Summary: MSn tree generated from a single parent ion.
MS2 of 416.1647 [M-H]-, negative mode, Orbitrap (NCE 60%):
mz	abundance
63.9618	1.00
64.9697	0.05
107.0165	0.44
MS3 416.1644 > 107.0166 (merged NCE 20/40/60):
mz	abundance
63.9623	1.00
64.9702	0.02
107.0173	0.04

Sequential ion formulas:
C21H26N3O4S- -(C18H19N3O2)-> C3H7O2S-
Top-ranked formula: C21H27N3O4S
Output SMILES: CCCS(=O)(=O)N1CCCc2cc(NC(=O)Nc3ccccc3OCC)ccc21
